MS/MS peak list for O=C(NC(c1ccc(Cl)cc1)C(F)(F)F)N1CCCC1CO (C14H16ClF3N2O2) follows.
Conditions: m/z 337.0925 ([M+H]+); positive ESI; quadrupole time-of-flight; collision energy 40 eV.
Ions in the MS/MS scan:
82.0658 / 3 (C5H8N+); 84.0818 / 82 (C5H10N+); 85.0658 / 8 (C5H9O+); 102.0922 / 100 (C5H12NO+); 128.0712 / 2 (C6H10NO2+); 143.0066 / 15; 193.0036 / 50 (C8H5ClF3+); 319.0828 / 3 (C14H15ClF3N2O+)
